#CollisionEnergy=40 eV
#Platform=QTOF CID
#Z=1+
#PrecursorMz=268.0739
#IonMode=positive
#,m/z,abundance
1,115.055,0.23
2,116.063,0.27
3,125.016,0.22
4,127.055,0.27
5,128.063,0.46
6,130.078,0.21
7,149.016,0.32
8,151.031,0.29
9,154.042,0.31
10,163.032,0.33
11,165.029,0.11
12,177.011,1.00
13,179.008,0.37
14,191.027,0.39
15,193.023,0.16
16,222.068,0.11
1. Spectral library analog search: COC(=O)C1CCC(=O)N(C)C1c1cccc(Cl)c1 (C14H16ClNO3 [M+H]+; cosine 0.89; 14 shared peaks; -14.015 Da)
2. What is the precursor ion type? [M+H]+
3. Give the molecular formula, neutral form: C13H14ClNO3
4. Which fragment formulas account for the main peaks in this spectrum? 191.027 C11H8ClO+; 177.011 C10H6ClO+; 163.032 C10H8Cl+; 154.042 C8H9ClN+; 151.031 C9H8Cl+; 149.016 C9H6Cl+; 128.063 C10H8+; 116.063 C9H8+
5. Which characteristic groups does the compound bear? carboxylic acid; lactam; benzene ring; aryl chloride
6. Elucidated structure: CN1C(=O)CCC(C(=O)O)C1c1cccc(Cl)c1
